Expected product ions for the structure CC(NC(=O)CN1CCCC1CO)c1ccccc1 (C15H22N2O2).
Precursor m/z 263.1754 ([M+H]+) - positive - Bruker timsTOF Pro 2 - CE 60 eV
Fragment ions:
mz,intensity
67.055,8
70.066,8
77.039,85
79.054,52
83.072,2
84.081,6
85.066,4
96.081,7
103.055,47
105.070,100
114.092,43
CCS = 166.2
